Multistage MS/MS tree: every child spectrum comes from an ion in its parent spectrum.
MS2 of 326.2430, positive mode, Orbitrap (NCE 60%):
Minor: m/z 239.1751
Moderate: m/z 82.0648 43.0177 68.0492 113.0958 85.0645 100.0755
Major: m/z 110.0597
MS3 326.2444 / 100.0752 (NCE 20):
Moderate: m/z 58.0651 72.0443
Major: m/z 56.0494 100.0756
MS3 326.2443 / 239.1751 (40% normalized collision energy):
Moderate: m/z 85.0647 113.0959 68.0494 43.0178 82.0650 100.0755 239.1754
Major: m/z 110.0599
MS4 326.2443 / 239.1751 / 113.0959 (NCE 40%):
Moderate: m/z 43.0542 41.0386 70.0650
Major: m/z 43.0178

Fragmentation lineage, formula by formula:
C17H32N3O3+, minus C12H22N2O2 gives C5H10NO+
C17H32N3O3+, minus C4H9NO gives C13H23N2O2+, minus C6H10N2O gives C7H13O+
ADDUCT: [M+H]+
FORMULA: C17H31N3O3
SMILES: CC(NC1CC(=O)N(CCN2CCOCC2)C1)C1(C)CCCO1
